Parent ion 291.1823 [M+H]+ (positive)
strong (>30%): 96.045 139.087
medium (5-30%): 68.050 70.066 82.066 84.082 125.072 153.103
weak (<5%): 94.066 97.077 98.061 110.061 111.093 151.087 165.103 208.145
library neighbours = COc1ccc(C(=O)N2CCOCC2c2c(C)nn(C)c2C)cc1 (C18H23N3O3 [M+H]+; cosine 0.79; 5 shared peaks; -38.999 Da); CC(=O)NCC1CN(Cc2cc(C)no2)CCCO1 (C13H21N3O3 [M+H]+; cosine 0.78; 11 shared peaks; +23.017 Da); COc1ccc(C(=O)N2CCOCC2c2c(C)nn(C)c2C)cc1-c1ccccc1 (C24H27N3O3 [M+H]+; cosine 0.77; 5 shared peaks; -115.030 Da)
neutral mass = 290.1743
formula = C15H22N4O2
fragments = 153.103 C8H13N2O+, 139.087 C7H11N2O+, 96.045 C5H6NO+, 82.066 C5H8N+, 68.050 C4H6N+
smiles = Cc1cc(CN2CCCN(Cc3cc(C)no3)CC2)on1
instrument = Bruker timsTOF Pro 2
collision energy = 40 eV
ccs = 167.4
